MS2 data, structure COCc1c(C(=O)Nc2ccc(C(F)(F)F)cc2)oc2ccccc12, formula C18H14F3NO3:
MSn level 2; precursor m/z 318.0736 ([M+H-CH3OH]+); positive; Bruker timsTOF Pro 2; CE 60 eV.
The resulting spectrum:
{"mz": [77.039, 91.055, 95.030, 102.047, 103.054, 145.027, 152.031, 172.038, 200.032, 203.074, 220.076, 288.061],
 "I": [24, 12, 8, 10, 17, 100, 28, 11, 16, 9, 26, 7],
 "ann": ["C6H5+", "C7H7+", "", "", "C8H7+", "C7H4F3+", "", "C8H5F3N+", "", "", "C15H10NO+", "C16H9F3NO+"]}
Ion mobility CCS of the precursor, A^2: 180.2
